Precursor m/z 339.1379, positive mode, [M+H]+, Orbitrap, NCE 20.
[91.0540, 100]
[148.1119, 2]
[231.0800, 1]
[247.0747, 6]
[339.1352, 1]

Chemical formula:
C16H22N2O4S
Which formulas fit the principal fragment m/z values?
247.0747 C9H15N2O4S+, 91.0540 C7H7+
What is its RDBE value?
7
Substructure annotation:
carboxylic acid, sulfonamide, benzene ring, piperidine
Predicted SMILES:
O=C(O)C1CCCN(S(=O)(=O)N(Cc2ccccc2)C2CC2)C1
